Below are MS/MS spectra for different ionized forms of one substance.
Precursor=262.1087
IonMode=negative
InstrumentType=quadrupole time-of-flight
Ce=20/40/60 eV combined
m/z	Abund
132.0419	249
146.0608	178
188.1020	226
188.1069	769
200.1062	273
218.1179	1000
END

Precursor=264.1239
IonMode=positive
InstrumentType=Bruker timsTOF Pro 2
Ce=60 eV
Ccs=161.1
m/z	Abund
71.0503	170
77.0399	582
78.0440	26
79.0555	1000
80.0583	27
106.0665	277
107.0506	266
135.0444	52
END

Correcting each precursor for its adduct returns 263.1160 from 262.1087 as [M-H]-; 263.1166 from 264.1239 as [M+H]+.
{"formula": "C14H17NO4", "fragments": "from the [M-H]- precursor, 218.1179 C13H16NO2-, 200.1062 C13H14NO-, 188.1069 C12H14NO-, 146.0608 C9H8NO-", "smiles": "O=C(CC1CCCO1)NC(C(=O)O)c1ccccc1"}
